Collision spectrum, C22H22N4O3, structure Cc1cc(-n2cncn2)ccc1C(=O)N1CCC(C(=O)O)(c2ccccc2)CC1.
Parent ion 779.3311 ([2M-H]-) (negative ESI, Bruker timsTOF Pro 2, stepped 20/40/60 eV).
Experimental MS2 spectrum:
strong (>30%): 345.173 [C21H21N4O-] 389.160 [C22H21N4O3-]
medium (5-30%): 158.071 [C9H8N3-] 302.150 329.141 [C20H17N4O-]
